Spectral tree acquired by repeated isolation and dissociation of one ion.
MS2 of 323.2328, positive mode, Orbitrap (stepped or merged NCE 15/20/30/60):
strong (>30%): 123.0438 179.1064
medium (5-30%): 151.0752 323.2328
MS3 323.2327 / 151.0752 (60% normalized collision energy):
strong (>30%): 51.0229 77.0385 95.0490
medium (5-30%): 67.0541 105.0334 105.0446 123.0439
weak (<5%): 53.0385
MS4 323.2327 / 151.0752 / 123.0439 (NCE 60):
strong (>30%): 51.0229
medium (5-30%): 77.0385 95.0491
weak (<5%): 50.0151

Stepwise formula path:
C18H31N2O3+, minus C9H20N2O gives C9H11O2+, minus C2H4 gives C7H7O2+
1. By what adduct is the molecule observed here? [M+H]+
2. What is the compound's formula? C18H30N2O3
3. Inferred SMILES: CCOc1ccc(CNCCCN2CCOCC2)cc1OCC
